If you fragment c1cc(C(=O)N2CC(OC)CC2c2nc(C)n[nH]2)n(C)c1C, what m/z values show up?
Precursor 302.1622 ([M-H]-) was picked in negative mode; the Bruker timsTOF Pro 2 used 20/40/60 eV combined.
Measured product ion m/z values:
91.0277 56
96.0566 54
120.0573 406
137.0718 290
149.0597 42
270.1360 922
302.1600 999
